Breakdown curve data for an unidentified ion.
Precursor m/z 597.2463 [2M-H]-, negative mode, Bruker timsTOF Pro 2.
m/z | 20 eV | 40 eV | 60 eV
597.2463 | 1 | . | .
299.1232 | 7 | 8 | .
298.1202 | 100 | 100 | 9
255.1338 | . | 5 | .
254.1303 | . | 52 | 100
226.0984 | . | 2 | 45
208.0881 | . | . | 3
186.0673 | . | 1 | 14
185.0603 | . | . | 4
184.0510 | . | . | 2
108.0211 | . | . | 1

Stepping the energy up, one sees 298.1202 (C16H16N3O3-) lose its lead to 254.1303 (C15H16N3O-).
1. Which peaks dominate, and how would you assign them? 298.1202 C16H16N3O3-, 254.1303 C15H16N3O-, 226.0984 C13H12N3O-, 186.0673 C10H8N3O-
2. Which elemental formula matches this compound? C16H17N3O3
3. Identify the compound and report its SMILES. c1c(C(=O)O)cccc1C(=O)Nc1ccnn1CC1CCC1
